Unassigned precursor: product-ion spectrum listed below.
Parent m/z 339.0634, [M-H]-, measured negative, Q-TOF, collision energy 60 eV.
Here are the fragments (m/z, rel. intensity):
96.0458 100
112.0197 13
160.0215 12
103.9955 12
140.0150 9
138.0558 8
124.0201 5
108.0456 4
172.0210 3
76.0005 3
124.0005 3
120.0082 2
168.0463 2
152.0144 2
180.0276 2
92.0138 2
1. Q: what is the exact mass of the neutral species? 340.0705
2. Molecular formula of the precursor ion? C12H14F3N2O4S-
3. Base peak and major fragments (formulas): 160.0215 C6H4F2NO2-, 138.0558 C7H8NO2-, 124.0201 C6H3FNO-, 108.0456 C6H6NO-, 103.9955 C3F2NO-, 96.0458 C5H6NO-
4. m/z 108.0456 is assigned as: C6H6NO-
5. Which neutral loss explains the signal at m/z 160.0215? C6H10FNO2S
6. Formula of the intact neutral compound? C12H15F3N2O4S
7. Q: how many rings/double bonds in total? 5
8. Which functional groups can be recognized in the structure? carboxylic acid, amide, lactam, thioether, trifluoromethyl
9. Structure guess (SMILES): O=C(NC1(C(=O)O)CCSC1)C1CC(=O)N(CC(F)(F)F)C1
